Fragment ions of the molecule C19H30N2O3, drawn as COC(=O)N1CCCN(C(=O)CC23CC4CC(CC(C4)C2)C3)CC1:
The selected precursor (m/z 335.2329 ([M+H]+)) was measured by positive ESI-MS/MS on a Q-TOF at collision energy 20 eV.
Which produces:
mz 127.0871 int 5 label C6H11N2O+
mz 135.1175 int 13 label C10H15+
mz 149.1331 int 3 label C11H17+
mz 159.1134 int 91 label C7H15N2O2+
mz 177.1280 int 7 label C12H17O+
mz 335.2337 int 100 label C19H31N2O3+
